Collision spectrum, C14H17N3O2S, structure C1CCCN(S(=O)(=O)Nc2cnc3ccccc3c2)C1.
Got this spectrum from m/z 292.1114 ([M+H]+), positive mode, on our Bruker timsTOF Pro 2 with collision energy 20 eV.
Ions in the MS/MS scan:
**intense (30-100%)** 86.098 [C5H12N+],207.023 [C9H7N2O2S+]
**moderate (5-30%)** 143.061 [C9H7N2+],292.112 [C14H18N3O2S+]
